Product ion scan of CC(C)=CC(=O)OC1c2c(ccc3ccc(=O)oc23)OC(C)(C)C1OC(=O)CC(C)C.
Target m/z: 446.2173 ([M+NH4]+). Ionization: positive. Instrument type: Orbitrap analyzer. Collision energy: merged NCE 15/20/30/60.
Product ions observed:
57.0698|17 "C4H9+"
171.0809|3 "C12H11O+"
175.0394|28 "C10H7O3+"
199.0758|4 "C13H11O2+"
217.0866|4 "C13H13O3+"
227.0709|15 "C14H11O3+"
245.0813|26 "C14H13O4+"
329.1389|100 "C19H21O5+"
